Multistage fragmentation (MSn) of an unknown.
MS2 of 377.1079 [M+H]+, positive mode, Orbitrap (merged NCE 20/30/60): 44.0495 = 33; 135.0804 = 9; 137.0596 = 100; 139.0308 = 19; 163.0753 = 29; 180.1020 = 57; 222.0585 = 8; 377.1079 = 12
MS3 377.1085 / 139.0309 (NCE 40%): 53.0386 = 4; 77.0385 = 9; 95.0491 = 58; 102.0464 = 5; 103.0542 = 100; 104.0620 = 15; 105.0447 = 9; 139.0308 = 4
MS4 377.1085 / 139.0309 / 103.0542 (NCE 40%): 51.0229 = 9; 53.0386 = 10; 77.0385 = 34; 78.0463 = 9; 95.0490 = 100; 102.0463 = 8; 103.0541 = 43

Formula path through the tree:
C19H22ClN2O2S+, minus C11H14N2O2S gives C8H8Cl+, minus ClH gives C8H7+
- Proposed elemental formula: C19H21ClN2O2S
- Class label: Benzazepines
- SMILES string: Oc1cc2c(cc1O)CN(C(=S)NCCc1ccc(Cl)cc1)CCC2
- Any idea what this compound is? TO0A0464
